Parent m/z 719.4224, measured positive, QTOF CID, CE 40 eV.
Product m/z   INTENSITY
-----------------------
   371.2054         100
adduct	[2M+Na]+
formula	C18H28N4O3
fragments	371.2054 C18H28N4NaO3+
rdbe	7
